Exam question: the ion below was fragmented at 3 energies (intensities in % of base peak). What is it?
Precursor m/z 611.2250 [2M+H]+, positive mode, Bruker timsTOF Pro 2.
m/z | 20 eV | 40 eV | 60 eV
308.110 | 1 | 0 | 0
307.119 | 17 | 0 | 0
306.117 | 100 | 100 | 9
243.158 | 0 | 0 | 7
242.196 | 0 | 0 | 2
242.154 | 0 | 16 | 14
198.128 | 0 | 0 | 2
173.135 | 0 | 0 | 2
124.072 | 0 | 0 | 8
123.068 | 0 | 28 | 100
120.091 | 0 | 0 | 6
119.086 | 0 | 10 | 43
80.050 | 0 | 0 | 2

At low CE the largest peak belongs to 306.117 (C16H20NO3S+); by high CE, 123.068 (C7H9NO+) is largest.
Q: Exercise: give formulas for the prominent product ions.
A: 306.117 C16H20NO3S+; 123.068 C7H9NO+; 119.086 C9H11+
Q: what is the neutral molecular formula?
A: C16H19NO3S
Q: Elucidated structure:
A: n1(C)ccc(CS(=O)(=O)Cc2cc(C)ccc2C)cc1=O
